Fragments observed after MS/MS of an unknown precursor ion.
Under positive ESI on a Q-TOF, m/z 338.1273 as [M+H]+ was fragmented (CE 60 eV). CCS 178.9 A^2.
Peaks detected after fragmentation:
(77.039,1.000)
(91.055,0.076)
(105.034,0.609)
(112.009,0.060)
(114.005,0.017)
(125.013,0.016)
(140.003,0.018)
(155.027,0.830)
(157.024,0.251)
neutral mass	337.1193
fragments	155.027 C8H8ClO+; 105.034 C7H5O+; 77.039 C6H5+
diagnostic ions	91.055 = benzyl/tropylium, 77.039 = phenyl
formula	C16H20ClN3O3
rdbe	8
groups	methoxy, secondary amine, benzene ring, pyrazole, aryl chloride
smiles	COc1ccc(CNC2COCC2Oc2cnn(C)c2)cc1Cl
name	(3S,4S)-N-[(3-chloro-4-methoxyphenyl)methyl]-4-[(1-methyl-1H-pyrazol-4-yl)oxy]oxolan-3-amine
